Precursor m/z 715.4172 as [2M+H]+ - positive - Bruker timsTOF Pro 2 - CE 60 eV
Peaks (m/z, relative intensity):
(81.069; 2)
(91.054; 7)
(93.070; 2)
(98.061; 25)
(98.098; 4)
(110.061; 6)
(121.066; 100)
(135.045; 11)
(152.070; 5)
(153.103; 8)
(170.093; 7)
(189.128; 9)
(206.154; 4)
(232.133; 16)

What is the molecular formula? C20H27N3O3. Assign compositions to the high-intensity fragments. 232.133 C14H18NO2+, 189.128 C13H17O+, 170.093 C7H12N3O2+, 153.103 C8H13N2O+, 121.066 C8H9O+, 110.061 C6H8NO+, 98.061 C5H8NO+, 91.054 C7H7+. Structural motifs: methoxy, urea, benzene ring. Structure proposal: COc1ccccc1C1(CNC(=O)NCc2c(C)noc2C)CCCC1.
